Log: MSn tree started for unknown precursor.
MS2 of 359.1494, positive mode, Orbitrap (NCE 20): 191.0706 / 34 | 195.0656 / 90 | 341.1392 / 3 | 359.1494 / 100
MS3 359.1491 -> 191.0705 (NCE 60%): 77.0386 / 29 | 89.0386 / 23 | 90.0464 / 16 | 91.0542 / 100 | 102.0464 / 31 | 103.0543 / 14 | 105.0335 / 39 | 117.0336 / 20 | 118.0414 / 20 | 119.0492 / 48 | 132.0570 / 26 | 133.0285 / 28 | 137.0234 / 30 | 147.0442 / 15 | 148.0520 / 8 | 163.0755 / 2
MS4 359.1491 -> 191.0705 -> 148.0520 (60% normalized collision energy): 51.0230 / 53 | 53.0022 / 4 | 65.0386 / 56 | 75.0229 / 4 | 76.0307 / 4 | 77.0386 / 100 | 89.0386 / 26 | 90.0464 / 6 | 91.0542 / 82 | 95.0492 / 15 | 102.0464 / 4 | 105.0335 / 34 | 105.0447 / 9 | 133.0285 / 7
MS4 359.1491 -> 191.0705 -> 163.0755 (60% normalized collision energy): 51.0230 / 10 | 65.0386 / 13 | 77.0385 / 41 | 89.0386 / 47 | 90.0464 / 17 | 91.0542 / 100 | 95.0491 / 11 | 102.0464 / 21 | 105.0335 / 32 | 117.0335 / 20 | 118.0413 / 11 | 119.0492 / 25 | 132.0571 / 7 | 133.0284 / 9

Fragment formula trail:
C20H23O6+ -(C9H12O3)-> C11H11O3+ -(C2H3O)-> C9H8O2+
C20H23O6+ -(C9H12O3)-> C11H11O3+ -(CO)-> C10H11O2+
Adduct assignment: [M+H]+
Anyone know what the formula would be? C20H22O6
To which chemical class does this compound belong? Phenylpropanoids and polyketides > Linear 1,3-diarylpropanoids
Annotated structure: COc1cc(OC)c(C(=O)C=Cc2ccc(OC)c(OC)c2)c(OC)c1
Which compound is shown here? 3,4,2',4',6'-PENTAMETHOXYCHALCONE
